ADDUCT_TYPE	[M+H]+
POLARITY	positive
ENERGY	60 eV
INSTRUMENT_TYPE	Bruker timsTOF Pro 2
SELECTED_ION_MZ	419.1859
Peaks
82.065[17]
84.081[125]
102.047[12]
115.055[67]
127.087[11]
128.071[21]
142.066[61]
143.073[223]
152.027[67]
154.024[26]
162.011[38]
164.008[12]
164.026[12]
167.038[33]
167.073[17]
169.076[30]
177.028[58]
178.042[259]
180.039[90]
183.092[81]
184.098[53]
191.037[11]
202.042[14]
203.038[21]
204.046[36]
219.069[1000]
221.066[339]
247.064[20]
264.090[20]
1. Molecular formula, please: C21H27ClN4O3
2. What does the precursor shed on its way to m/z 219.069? C9H16N2O3
3. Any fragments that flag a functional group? 84.081 = tetrahydropyridinium (piperidine type)
4. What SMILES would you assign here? CCOC(=O)N1CCC(NC(=O)Cc2c(C)nn(-c3ccc(Cl)cc3)c2C)CC1
5. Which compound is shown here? ethyl 4-{2-[1-(4-chlorophenyl)-3,5-dimethyl-1H-pyrazol-4-yl]acetamido}piperidine-1-carboxylate
